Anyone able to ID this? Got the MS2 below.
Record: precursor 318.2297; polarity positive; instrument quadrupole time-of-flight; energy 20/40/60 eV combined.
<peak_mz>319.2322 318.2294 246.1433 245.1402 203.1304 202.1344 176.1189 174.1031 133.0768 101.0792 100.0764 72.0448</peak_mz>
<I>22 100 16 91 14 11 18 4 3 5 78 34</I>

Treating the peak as [M+H]+ leaves a neutral of 318.2297 - 1.0073 = 317.2224 Da.
8 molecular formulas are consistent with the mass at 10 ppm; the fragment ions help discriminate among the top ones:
C15H32N3O2P -2.5 ppm, 73%
C17H27N5O +2.7 ppm, 85%
C16H32ClN3O -3.0 ppm, 73%
Record: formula C17H27N5O; mass accuracy +2.7 ppm; RDBE 7; chosen by fragment support.
Subformula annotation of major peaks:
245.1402 C13H17N4O+, loss of diethylamine (C4H11N)
203.1304 C11H15N4+, loss of C6H13NO
202.1344 C12H16N3+, loss of C5H12N2O
176.1189 C10H14N3+, loss of C7H14N2O
174.1031 C10H12N3+, loss of C7H16N2O
133.0768 C8H9N2+, loss of C9H19N3O
100.0764 C5H10NO+, loss of C12H18N4
72.0448 C3H6NO+, loss of C14H22N4
Formula C17H27N5O - structure CCN(CC)C(=O)N1CCN(c2ncc3c(n2)CCCC3)CC1.
